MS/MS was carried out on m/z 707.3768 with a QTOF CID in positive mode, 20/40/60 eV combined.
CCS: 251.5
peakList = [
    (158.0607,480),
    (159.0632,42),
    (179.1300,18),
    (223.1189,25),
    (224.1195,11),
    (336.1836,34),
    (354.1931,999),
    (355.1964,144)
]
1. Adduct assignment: [2M+H]+
2. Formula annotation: C19H23N5O2
3. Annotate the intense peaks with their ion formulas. 354.1931 C19H24N5O2+; 336.1836 C19H22N5O+; 158.0607 C10H8NO+
4. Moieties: amide; alcohol; benzene ring; indole
5. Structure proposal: Cn1cnnc1C1CC(O)C(CNC(=O)c2cn(C)c3ccccc23)C1
